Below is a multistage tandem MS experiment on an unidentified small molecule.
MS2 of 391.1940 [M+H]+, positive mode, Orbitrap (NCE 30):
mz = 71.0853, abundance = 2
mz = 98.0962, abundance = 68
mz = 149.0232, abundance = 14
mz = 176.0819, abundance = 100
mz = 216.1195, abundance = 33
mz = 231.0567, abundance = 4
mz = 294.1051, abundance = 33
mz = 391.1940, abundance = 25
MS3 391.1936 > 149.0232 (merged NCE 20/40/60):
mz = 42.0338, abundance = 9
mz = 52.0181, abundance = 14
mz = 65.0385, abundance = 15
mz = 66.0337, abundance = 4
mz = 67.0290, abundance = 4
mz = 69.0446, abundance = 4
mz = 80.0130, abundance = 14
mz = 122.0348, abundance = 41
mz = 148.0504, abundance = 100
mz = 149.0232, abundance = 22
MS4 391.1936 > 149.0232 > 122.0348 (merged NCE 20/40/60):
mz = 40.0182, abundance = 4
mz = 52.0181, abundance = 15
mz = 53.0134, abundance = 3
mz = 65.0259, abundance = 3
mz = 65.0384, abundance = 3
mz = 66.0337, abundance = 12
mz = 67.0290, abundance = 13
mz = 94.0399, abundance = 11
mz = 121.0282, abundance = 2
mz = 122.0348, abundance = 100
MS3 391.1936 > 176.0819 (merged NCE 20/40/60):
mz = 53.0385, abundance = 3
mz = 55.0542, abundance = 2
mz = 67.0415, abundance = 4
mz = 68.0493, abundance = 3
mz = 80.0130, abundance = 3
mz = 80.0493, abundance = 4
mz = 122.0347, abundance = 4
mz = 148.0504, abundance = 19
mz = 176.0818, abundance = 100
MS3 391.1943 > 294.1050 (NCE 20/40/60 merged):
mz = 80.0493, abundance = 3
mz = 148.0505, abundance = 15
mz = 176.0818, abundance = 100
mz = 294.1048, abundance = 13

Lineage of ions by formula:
C20H25F2N4O2+ -(C11H15F2NO)-> C9H10N3O+
Empirical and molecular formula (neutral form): C20H24F2N4O2
Which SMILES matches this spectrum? O=C(C1CC(F)(F)C1)N1CCC(COc2ccc3nc(C4CC4)cn3n2)CC1
